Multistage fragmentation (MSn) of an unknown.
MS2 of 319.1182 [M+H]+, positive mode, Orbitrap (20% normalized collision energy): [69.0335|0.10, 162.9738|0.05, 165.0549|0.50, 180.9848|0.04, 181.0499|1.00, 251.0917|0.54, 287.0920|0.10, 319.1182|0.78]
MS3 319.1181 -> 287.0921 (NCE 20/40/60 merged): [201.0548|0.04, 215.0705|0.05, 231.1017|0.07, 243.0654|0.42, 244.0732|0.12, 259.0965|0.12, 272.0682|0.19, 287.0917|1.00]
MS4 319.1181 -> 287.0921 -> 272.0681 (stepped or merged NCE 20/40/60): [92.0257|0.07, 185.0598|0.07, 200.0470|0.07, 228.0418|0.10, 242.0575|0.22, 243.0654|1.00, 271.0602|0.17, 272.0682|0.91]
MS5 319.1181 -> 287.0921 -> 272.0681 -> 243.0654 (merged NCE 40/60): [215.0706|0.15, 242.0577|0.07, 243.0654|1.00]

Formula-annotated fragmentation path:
C17H19O6+ -(CH4O)-> C16H15O5+ -(CH3)-> C15H12O5+ -(CHO)-> C14H11O4+
1. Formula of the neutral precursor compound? C17H18O6
2. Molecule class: Organoheterocyclic compounds > Benzofurans
3. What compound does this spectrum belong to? Dechlorogriseofulvin
4. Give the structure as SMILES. COC1=CC(=O)CC(C)C12Oc1cc(OC)cc(OC)c1C2=O
